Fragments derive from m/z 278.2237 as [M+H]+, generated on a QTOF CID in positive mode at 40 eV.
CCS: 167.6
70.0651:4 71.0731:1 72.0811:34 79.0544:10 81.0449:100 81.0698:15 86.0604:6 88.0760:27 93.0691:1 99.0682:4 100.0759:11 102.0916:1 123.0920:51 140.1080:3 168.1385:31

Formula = C16H27N3O
Groups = tertiary amine; imidazole
Smiles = CC(C)n1ccnc1CN1CCOCC(C2CCC2)C1
Name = 6-cyclobutyl-4-{[1-(propan-2-yl)-1H-imidazol-2-yl]methyl}-1,4-oxazepane
